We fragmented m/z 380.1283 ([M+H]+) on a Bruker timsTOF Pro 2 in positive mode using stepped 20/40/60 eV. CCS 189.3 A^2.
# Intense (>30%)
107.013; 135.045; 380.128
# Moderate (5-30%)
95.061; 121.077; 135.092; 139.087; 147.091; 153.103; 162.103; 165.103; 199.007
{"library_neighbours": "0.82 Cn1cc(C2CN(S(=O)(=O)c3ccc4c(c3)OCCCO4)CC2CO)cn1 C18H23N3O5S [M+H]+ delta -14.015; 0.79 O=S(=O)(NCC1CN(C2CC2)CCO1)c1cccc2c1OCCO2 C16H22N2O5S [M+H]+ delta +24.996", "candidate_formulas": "C9H23ClFN7O4S (+1.4 ppm), C17H21N3O5S (+2.2 ppm), C15H23F2N3O2S2 (+2.8 ppm), C14H25N3O5S2 (-6.7 ppm); 121 CHNOPSFCl formulas within 10 ppm", "formula": "C17H21N3O5S", "fragments": "199.007 C8H7O4S+; 153.103 C8H13N2O+; 139.087 C7H11N2O+; 135.092 C8H11N2+; 135.045 C8H7O2+; 121.077 C7H9N2+; 107.013 C6H3O2+; 95.061 C5H7N2+", "smiles": "Cn1cc(C2CN(S(=O)(=O)c3cccc4c3OCCO4)CC2CO)cn1"}
